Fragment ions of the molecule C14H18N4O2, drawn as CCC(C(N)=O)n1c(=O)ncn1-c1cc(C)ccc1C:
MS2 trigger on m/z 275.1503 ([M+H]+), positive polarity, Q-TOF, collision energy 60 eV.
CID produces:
77.038 999
79.054 547
91.054 311
93.070 138
103.054 463
105.070 446
118.065 86
120.081 214
121.065 84
130.065 158
131.061 502
131.073 95
132.068 564
132.081 159
145.077 125
146.060 87
147.092 235
148.064 126
190.098 124
